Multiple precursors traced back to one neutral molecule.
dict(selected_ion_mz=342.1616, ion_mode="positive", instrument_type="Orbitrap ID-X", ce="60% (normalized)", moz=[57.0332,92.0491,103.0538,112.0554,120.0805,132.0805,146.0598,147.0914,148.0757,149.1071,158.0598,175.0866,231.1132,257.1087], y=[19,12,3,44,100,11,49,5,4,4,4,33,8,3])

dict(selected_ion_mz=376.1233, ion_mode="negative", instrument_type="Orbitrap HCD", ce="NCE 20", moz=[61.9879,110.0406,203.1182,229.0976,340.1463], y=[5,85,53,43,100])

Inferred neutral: 341.1543 from 342.1616 as [M+H]+, 341.1539 from 376.1233 as [M+Cl]-
Question: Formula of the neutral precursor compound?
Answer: C19H20FN3O2
Question: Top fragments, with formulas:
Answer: from the [M+Cl]- precursor, 340.1463 C19H19FN3O2-, 229.0976 C13H13N2O2-, 203.1182 C12H15N2O-, 110.0406 C6H5FN-
Question: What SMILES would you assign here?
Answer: CCC(=O)N1CCc2ccc(NC(=O)Nc3ccccc3F)cc2C1
